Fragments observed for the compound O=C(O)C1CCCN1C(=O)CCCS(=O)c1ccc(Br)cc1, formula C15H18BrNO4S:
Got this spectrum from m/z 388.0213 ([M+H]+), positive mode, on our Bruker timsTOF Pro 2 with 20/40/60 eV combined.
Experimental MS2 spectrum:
184.0967: 100 | 114.0547: 20 | 70.0658: 8 | 272.9602: 6 | 116.0716: 4 | 87.0447: 3 | 83.0741: 2
